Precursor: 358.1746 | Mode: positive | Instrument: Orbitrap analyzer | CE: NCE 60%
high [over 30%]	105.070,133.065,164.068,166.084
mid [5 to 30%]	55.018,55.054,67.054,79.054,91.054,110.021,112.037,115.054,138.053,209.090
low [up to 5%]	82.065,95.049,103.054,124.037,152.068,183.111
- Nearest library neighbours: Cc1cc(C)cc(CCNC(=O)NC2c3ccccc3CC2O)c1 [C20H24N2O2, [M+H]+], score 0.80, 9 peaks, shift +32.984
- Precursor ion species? [M+H]+
- Chemical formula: C17H22F3N3O2
- Key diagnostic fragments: 91.054 = benzyl/tropylium
- Functional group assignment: alcohol; tertiary amine; urea; benzene ring; pyrrolidine; trifluoromethyl
- 2D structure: O=C(NCC1CCN(CC(F)(F)F)C1)NC1c2ccccc2CC1O
